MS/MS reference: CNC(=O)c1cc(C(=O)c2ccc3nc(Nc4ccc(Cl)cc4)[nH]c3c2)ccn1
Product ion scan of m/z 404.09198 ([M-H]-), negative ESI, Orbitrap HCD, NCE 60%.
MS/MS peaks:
{"peaks": [[151.00565, 4], [205.06303, 6], [217.03958, 3], [236.06874, 16], [237.07656, 27], [240.03168, 11], [241.03957, 22], [311.09185, 17], [345.05263, 5], [347.06838, 100]]}
